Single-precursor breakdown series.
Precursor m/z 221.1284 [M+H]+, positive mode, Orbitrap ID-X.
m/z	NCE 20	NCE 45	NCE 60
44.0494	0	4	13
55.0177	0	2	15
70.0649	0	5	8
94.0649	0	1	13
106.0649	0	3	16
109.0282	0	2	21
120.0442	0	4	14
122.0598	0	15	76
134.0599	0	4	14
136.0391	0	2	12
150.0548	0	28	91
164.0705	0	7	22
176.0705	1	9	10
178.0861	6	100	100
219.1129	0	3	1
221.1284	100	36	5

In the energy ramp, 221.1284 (C12H17N2O2+) starts as the base peak and 178.0861 (C10H12NO2+) ends as it.
Top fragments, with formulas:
178.0861 C10H12NO2+, 176.0705 C10H10NO2+, 164.0705 C9H10NO2+, 150.0548 C8H8NO2+, 136.0391 C7H6NO2+, 134.0599 C8H8NO+, 122.0598 C7H8NO+, 120.0442 C7H6NO+
Candidate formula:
C12H16N2O2
Classification:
Piperazines
Structure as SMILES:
c1cc2c(c(N3CCNCC3)c1)OCCO2
Library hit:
Eltoprazine
